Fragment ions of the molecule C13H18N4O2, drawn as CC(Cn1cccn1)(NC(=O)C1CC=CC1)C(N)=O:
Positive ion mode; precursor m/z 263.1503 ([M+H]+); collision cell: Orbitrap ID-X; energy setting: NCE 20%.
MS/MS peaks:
mz,intensity,formula
246.1238,63,C13H16N3O2+
218.1289,94,C12H16N3O+
195.1129,17,C10H15N2O2+
169.1085,5,C7H13N4O+
150.0914,8,C9H12NO+
124.0869,100,C6H10N3+
95.0492,4,C6H7O+
67.0542,17,C5H7+
